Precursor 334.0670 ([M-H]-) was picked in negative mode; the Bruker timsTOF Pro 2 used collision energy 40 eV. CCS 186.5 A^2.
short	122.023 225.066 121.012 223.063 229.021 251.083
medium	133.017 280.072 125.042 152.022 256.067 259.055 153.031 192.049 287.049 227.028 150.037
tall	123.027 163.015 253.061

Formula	C15H14FN3O3S
Groups	amide; nitro; benzene ring; thiazole; aryl fluoride
Smiles	O=C(Nc1cc([N+](=O)[O-])ccc1F)c1scnc1C1CCCC1
